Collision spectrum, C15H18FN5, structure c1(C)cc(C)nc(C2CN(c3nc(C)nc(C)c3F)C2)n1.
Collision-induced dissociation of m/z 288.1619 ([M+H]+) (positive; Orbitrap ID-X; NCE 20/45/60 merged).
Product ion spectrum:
|m/z|intensidade|
|-----|-----|
|288.1619|82|
|154.0774|100|
|147.0916|14|
|135.0916|14|
|113.0508|13|
|95.0601|6|
|86.0398|6|
|72.0241|9|
